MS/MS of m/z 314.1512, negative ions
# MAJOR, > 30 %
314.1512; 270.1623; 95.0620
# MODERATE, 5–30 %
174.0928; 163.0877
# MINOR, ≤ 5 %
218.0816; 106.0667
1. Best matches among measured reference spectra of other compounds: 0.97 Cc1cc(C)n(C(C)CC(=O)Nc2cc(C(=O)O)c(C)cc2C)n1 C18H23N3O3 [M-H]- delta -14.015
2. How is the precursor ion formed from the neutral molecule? [M-H]-
3. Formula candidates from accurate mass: C17H21N3O3 (+0.6 ppm), C15H23F2N3S (+1.3 ppm), C12H27F2N3S2 (-9.4 ppm); 34 CHNOPSFCl formulas within 10 ppm
4. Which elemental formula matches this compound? C17H21N3O3
5. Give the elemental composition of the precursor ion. C17H20N3O3-
6. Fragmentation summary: 270.1623 C16H20N3O-, 218.0816 C12H12NO3-, 174.0928 C11H12NO-, 163.0877 C9H11N2O-, 95.0620 C5H7N2-
7. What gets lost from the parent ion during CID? CO2 (carbon dioxide) to 270.1623
8. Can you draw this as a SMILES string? Cc1cc(C)n(C(C)CC(=O)Nc2ccc(C(=O)O)c(C)c2)n1
9. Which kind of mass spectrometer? Bruker timsTOF Pro 2
10. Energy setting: 20 eV
11. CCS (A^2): 182.7
